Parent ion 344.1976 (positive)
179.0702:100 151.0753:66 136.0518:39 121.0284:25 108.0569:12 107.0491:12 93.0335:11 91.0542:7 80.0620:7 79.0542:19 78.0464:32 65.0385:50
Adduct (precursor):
[M+H]+
Monoisotopic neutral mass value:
343.1896
Candidate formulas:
C14H28F3N3OS (-0.6 ppm), C19H25N3O3 (+2.1 ppm), C17H27F2N3S (+2.8 ppm), C13H27F2N3O5 (-4.5 ppm), C10H30N7O2PS (-4.7 ppm); 20 CHNOPSFCl formulas within 5 ppm
Write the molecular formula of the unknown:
C19H25N3O3
Precursor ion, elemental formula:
C19H26N3O3+
Annotated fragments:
179.0702 C10H11O3+, 151.0753 C9H11O2+, 136.0518 C8H8O2+
Report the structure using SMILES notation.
O(C)c1cc(C)c(C(=O)N2CCCC2c2c(C)n[nH]c2C)cc1OC
Instrument:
Orbitrap ID-X, MSn scans merged into one pseudo-MS2
Energy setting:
stepped or merged NCE 20/30/40/60
